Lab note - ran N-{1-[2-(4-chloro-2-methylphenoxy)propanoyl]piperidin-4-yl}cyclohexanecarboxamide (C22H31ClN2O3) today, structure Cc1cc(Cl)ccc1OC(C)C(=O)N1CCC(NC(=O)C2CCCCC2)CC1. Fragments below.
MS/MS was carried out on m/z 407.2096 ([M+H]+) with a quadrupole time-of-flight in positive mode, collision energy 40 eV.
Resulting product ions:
strong (>30%): 82.065 83.073 83.086 84.081 139.100 169.042
medium (5-30%): 99.092 138.092 155.119 156.127 297.137
Ion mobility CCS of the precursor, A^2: 199.6
